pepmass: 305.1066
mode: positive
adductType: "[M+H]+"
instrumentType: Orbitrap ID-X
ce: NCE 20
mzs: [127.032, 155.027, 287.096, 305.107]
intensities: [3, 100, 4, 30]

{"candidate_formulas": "C14H16N4O2S (-0.2 ppm), C9H16F4N4OS (+4.0 ppm), C7H19ClFN6O2P (+4.5 ppm); 28 CHNOPSFCl formulas within 5 ppm", "formula": "C14H16N4O2S", "precursor_ion": "C14H17N4O2S+", "fragments": "287.096 C14H15N4OS+, 155.027 C6H7N2OS+", "smiles": "CC(=O)Nc1ccc(NC(=O)CSc2nccn2C)cc1"}
